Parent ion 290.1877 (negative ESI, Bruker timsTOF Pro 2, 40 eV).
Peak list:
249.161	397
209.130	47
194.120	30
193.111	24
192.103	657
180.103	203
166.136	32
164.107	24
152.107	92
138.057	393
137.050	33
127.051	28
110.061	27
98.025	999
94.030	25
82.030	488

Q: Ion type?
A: [M-H]-
Q: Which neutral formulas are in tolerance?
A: C16H25N3O2 (+1.0 ppm), C9H25N9S (-1.3 ppm), C11H26ClN7 (+4.0 ppm), C15H30ClNO2 (-5.3 ppm); 8 CHNOPSFCl formulas within 10 ppm
Q: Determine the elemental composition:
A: C16H25N3O2
Q: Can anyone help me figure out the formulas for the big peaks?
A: 249.161 C14H21N2O2-, 209.130 C11H17N2O2-, 192.103 C11H14NO2-, 180.103 C10H14NO2-, 152.107 C9H14NO-, 138.057 C7H8NO2-, 98.025 C4H4NO2-, 82.030 C4H4NO-
Q: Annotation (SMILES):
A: CCC(CC#N)NC(=O)C1CC(=O)N(C2CCCCC2)C1
